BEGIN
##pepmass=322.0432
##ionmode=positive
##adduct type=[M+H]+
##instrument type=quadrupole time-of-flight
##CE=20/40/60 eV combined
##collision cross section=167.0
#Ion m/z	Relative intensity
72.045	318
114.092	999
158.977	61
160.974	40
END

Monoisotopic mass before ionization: 321.0357
Precursor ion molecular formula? C13H18Cl2NO2S+
Can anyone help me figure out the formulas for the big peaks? 158.977 C7H5Cl2+; 114.092 C6H12NO+; 72.045 C3H6NO+
Peak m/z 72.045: C3H6NO+
Which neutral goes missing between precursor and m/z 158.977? C6H13NO2S
What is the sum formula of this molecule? C13H17Cl2NO2S
Rings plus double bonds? 5
Identify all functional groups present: amide, benzene ring, aryl chloride
Structure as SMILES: CN(C)C(=O)CCCS(=O)Cc1cc(Cl)ccc1Cl
